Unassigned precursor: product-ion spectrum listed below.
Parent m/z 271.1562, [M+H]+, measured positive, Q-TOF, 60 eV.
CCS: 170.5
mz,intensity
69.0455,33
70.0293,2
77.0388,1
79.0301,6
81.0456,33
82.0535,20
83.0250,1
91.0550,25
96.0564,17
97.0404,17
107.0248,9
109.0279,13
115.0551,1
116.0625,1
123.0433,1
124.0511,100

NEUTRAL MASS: 270.1481
FRAGMENTS: 124.0511 C5H6N3O+; 81.0456 C4H5N2+; 69.0455 C3H5N2+
FORMULA: C15H18N4O
RDBE: 9
GROUPS: urea; benzene ring; pyrazole
SMILES: CC1CN(C(=O)Nc2cnn(C)c2)C1c1ccccc1
NAME: 3-methyl-N-(1-methyl-1H-pyrazol-4-yl)-2-phenylazetidine-1-carboxamide
